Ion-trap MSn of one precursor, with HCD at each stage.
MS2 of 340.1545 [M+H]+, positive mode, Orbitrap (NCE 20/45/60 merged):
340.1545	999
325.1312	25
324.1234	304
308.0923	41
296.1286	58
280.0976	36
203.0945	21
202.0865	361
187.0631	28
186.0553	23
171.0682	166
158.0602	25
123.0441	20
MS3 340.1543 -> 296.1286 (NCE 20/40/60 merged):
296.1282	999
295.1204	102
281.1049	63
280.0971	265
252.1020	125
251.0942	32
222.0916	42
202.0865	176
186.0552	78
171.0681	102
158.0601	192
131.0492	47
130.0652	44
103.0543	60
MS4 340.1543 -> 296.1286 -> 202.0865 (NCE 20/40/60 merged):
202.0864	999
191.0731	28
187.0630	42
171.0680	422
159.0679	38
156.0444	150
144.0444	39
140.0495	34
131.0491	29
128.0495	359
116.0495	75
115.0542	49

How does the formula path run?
C20H22NO4+ -(C2H4O)-> C18H18NO3+ -(C6H6O)-> C12H12NO2+
1. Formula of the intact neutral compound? C20H21NO4
2. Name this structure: papaverine
3. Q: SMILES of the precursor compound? COc1ccc(Cc2nccc3cc(OC)c(OC)cc23)cc1OC
4. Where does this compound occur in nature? Papaver somniferum, Papaver triniifolium, Papaver armeniacum, among others
